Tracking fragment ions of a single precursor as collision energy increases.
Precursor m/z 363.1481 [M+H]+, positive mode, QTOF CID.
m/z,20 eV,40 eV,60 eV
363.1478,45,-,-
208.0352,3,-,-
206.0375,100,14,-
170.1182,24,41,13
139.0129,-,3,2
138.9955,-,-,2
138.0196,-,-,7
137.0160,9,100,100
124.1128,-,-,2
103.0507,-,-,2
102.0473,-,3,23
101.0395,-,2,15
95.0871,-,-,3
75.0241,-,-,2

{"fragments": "206.0375 C11H9ClNO+; 170.1182 C9H16NO2+", "formula": "C19H23ClN2O3", "smiles": "Cc1nc(CN2C(C)CCC(C(=O)O)C2C)oc1-c1ccc(Cl)cc1"}
